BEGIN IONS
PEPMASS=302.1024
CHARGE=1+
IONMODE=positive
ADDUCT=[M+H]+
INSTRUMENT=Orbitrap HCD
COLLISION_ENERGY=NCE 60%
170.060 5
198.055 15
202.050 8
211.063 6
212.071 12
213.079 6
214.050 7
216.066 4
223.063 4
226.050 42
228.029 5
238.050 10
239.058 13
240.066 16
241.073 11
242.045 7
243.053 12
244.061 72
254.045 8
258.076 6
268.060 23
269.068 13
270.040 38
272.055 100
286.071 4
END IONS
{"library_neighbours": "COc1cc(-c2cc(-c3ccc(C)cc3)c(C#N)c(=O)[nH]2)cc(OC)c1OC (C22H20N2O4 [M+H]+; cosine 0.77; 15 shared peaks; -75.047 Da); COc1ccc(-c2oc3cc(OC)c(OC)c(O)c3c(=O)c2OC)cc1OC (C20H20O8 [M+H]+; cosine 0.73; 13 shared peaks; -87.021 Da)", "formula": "C16H15NO5", "fragments": "272.055 C14H10NO5+, 244.061 C13H10NO4+, 226.050 C13H8NO3+", "name": "1,5-dihydroxy-2,3-dimethoxy-10-methyl-9-acridone", "smiles": "COc1cc2c(c(O)c1OC)c(=O)c1cccc(O)c1n2C", "main_genus": "Glycosmis"}
